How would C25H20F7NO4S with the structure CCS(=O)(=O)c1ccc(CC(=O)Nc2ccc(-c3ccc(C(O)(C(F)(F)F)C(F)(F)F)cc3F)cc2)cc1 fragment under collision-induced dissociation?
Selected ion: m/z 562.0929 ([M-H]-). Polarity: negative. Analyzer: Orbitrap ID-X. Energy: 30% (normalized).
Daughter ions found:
68.9954	9
154.0093	11
183.0484	100
209.0280	5
282.0553	4
308.0335	4
378.0373	27
